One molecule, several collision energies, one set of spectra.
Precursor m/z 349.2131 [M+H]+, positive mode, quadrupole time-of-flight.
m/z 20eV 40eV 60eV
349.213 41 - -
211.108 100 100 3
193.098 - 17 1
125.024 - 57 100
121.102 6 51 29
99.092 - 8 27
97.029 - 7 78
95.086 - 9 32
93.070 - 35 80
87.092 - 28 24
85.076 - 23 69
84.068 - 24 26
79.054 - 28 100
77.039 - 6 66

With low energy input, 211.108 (C10H15N2O3+) is the prominent product ion; with high energy input, 125.024 (C6H5O3+) is.
MS2 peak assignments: 211.108 C10H15N2O3+; 193.098 C10H13N2O2+; 125.024 C6H5O3+; 121.102 C9H13+; 99.092 C5H11N2+; 97.029 C5H5O2+; 95.086 C7H11+; 93.070 C7H9+. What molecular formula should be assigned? C19H28N2O4. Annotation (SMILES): O=C(CCC1CCCCC1)N1CCN(Cc2cc(=O)c(O)co2)CC1. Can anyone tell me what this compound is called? 2-{[4-(3-cyclohexylpropanoyl)piperazin-1-yl]methyl}-5-hydroxy-4H-pyran-4-one.
